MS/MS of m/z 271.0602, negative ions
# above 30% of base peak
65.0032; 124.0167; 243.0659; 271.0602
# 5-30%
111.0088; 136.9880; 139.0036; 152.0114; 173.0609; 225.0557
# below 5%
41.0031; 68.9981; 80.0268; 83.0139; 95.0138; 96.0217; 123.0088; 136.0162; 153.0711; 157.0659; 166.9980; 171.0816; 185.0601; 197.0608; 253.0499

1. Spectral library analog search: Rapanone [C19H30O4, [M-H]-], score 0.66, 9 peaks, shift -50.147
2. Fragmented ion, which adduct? [M-H]-
3. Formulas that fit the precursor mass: C16H13FOS (+1.3 ppm), C9H21O3PS2 (+1.8 ppm), C15H12O5 (-3.7 ppm); 17 CHNOPSFCl formulas within 5 ppm
4. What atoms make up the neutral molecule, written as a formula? C15H12O5
5. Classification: Phenylpropanoids and polyketides / Flavonoids
6. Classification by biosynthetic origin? Shikimates and Phenylpropanoids / Flavonoids / Flavanones
7. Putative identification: (2S)-dihydrobaicalein
8. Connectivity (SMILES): c1c(O)c(O)c(O)c2c1OC(c1ccccc1)CC2=O
9. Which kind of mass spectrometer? Orbitrap ID-X, MSn scans merged into one pseudo-MS2
10. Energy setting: NCE 20/40/45/60 merged
